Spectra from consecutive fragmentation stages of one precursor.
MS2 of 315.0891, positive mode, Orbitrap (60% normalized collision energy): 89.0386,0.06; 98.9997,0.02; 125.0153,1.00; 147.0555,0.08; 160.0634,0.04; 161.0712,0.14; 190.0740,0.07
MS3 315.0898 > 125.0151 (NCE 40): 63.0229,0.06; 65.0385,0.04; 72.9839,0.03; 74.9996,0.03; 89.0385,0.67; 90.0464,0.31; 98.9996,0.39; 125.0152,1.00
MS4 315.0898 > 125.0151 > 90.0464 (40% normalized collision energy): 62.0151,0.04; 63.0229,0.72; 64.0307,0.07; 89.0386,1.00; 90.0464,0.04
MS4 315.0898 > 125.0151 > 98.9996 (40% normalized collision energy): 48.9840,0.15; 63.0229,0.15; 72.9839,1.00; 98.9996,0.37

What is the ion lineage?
C17H16ClN2O2+ -(C10H10N2O2)-> C7H6Cl+ -(Cl)-> C7H6+
C17H16ClN2O2+ -(C10H10N2O2)-> C7H6Cl+ -(C2H2)-> C5H4Cl+
{"adduct": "[M+H]+", "formula": "C17H15ClN2O2", "smiles": "COc1cc(N)c2nc(OCc3cccc(Cl)c3)ccc2c1", "name": "2-[(3-chlorobenzyl)oxy]-6-methoxy-8-quinolinylamine"}
